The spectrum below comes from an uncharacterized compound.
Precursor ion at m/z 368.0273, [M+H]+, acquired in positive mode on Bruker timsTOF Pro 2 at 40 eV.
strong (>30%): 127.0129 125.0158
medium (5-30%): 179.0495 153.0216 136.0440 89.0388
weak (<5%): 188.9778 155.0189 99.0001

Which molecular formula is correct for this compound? C15H11ClFN3O3S
Name: 3-chloro-N-[5-(4-fluorophenyl)-1,3,4-oxadiazol-2-yl]-4-methylbenzene-1-sulfonamide
Structural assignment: Cc1ccc(S(=O)(=O)Nc2nnc(-c3ccc(F)cc3)o2)cc1Cl
